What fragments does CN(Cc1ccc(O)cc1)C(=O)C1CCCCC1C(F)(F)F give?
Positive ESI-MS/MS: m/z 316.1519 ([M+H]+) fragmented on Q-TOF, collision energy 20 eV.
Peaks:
intense: 107.049 / 210.111
moderate: 316.153 / 190.105
faint: 222.111
CCS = 165.9
